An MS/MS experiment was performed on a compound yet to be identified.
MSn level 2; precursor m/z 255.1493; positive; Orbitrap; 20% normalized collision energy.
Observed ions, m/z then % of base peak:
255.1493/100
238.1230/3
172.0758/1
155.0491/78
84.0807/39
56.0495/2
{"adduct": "[M+H]+", "diagnostic_ions": "84.0807 = tetrahydropyridinium (piperidine type)", "formula": "C16H18N2O", "rdbe": "9", "smiles": "O=C(NC1CCNCC1)c1ccc2ccccc2c1"}
